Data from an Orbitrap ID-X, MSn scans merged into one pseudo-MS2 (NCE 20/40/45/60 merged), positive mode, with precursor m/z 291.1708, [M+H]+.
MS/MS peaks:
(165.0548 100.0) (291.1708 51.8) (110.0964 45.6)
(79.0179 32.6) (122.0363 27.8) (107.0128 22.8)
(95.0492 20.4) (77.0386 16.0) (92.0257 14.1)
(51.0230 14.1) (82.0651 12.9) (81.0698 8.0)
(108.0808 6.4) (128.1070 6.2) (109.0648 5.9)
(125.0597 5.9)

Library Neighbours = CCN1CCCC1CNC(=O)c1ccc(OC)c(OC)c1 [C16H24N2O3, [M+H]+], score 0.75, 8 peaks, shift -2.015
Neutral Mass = 290.1630
Candidate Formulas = C16H22N2O3 (+1.7 ppm), C13H23FN2O4 (-2.3 ppm), C15H27ClO3 (-4.6 ppm); 7 CHNOPSFCl formulas within 5 ppm
Formula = C16H22N2O3
Fragments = 165.0548 C9H9O3+, 122.0363 C7H6O2+, 110.0964 C7H12N+, 95.0492 C6H7O+, 92.0257 C6H4O+, 82.0651 C5H8N+, 77.0386 C6H5+, 51.0230 C4H3+
Diagnostic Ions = 77.0386 = phenyl
Smiles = COc1ccc(OC)c(C(=O)NC2CN3CCC2CC3)c1
